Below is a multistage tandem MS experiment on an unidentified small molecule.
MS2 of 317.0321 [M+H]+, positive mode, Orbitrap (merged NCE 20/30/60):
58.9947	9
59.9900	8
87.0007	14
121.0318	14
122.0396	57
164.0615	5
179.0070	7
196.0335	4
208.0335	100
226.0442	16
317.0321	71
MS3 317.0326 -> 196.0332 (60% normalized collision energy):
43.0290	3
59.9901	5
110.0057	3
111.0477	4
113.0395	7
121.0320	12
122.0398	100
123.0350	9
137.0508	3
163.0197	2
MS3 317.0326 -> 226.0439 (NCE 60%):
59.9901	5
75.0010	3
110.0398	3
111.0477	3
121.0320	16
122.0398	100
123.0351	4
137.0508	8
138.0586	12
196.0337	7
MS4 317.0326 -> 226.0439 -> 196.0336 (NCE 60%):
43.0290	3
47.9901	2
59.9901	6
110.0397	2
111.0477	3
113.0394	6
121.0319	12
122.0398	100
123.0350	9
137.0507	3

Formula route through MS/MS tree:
C14H10FN4S2+ -(C6H3NS)-> C8H7FN3S+
1. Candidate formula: C14H9FN4S2
2. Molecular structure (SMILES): C1Sc2nnc(-c3ccc(F)cc3)n2N=C1c1cccs1
